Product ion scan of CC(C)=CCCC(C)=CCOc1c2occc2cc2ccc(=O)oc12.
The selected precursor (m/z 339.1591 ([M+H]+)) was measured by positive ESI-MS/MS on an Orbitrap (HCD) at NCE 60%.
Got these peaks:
55.054 13 C4H7+
57.070 11 C4H9+
67.054 28 C5H7+
69.070 12 C5H9+
79.054 9 C6H7+
81.070 82 C6H9+
95.086 100
131.050 14
147.045 68
157.029 13 C10H5O2+
175.040 20 C10H7O3+
203.035 51 C11H7O4+
